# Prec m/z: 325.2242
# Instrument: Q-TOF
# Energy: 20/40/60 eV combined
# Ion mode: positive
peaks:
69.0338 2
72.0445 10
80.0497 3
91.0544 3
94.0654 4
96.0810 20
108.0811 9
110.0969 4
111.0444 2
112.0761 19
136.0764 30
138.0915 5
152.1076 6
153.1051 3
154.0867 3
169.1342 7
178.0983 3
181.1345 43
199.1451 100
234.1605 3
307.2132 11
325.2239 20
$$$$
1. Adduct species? [M+H]+
2. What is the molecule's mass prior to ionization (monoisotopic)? 324.2161
3. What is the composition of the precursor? C16H29N4O3+
4. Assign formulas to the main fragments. 307.2132 C16H27N4O2+; 199.1451 C10H19N2O2+; 181.1345 C10H17N2O+; 136.0764 C8H10NO+; 112.0761 C6H10NO+; 108.0811 C7H10N+; 96.0810 C6H10N+; 72.0445 C3H6NO+
5. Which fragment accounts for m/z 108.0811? C7H10N+
6. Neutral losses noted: H2O (water) to 307.2132
7. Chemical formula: C16H28N4O3
8. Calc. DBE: 5
9. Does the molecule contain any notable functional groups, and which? amide; alcohol; tertiary amine; piperidine
10. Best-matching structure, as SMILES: C(c1nc(CC(C)C)no1)N1CCCC(O)(CC(=O)N(C)C)C1
